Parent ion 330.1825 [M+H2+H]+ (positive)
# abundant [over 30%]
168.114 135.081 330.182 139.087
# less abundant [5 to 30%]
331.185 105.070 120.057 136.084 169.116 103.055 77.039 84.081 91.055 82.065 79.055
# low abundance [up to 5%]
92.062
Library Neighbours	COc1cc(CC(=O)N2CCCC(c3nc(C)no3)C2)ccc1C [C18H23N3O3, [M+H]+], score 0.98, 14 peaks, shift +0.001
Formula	C16H18FN7
Fragments	168.114 C6H12N6+; 139.087 C5H9N5+; 77.039 C6H5+
Smiles	N#Cc1c(F)cccc1N1CCN(Cc2nnnn2C2CC2)CC1
Instrument	Bruker timsTOF Pro 2
Collision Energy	20/40/60 eV combined
Ccs	174.9
